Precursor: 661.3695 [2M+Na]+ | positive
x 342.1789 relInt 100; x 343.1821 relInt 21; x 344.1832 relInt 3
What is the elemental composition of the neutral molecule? C17H25N3O3
Q: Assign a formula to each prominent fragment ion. 342.1789 C17H25N3NaO3+
Note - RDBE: 7
MS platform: Bruker timsTOF Pro 2
Collision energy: 20 eV
Collision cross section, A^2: 263.1
